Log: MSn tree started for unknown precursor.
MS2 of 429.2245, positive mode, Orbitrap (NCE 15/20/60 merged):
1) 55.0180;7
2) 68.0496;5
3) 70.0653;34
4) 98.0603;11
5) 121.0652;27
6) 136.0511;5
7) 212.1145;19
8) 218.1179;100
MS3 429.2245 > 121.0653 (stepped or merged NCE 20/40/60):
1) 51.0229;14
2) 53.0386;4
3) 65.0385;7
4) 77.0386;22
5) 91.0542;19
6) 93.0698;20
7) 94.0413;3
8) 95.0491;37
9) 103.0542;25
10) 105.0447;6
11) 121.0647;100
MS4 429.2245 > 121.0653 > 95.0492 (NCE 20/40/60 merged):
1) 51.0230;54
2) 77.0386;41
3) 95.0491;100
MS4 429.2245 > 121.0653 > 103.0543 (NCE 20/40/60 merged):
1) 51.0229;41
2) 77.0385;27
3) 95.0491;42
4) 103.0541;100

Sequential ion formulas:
C21H29N6O4+ -(C13H20N6O3)-> C8H9O+ -(C2H2)-> C6H7O+
C21H29N6O4+ -(C13H20N6O3)-> C8H9O+ -(H2O)-> C8H7+
{"adduct": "[M+H]+", "formula": "C21H28N6O4", "smiles": "CNC(=O)Cn1nc(NC(=O)NC(C)c2ccc(OCC(=O)NC3CC3)cc2)cc1C"}
